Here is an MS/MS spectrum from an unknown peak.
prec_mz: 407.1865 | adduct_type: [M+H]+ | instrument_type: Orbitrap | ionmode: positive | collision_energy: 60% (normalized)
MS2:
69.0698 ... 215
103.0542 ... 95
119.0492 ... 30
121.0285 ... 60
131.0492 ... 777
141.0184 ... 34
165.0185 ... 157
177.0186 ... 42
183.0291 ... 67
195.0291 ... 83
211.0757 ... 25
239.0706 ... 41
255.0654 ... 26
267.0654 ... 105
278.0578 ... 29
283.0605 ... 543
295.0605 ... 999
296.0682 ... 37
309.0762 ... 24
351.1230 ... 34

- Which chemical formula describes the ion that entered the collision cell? C25H27O5+
- What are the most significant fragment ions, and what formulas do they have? 295.0605 C17H11O5+, 283.0605 C16H11O5+, 69.0698 C5H9+
- Which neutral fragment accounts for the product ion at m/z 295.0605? C8H16
- Provide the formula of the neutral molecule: C25H26O5
- What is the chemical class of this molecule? Phenylpropanoids and polyketides > Isoflavonoids > Isoflav-2-enes
- Biosynthetic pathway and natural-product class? Shikimates and Phenylpropanoids / Isoflavonoids
- Notes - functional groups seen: phenol; benzene ring; prenyl
- Output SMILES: CC(C)=CCc1cc(-c2coc3c(CC=C(C)C)c(O)cc(O)c3c2=O)ccc1O
- Name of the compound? isolupalbigenin
